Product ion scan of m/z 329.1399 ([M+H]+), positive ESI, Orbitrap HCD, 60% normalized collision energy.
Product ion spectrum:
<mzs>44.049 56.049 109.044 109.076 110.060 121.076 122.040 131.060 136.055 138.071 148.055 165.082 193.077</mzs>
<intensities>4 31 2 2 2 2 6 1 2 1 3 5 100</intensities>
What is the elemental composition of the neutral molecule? C17H17FN4O2
Write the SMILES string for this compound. O=C(CN1CCN(c2ccc(F)cc2)C1=O)NCc1ccccn1
